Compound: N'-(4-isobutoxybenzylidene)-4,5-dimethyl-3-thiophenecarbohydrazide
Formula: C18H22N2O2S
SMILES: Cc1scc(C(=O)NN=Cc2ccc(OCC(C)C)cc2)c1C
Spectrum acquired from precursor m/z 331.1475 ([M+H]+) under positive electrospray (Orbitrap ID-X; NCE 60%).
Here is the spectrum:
(120.044,100) (139.021,91) (113.042,50) (121.039,35) (111.044,22) (163.050,20) (65.038,20) (111.026,9)
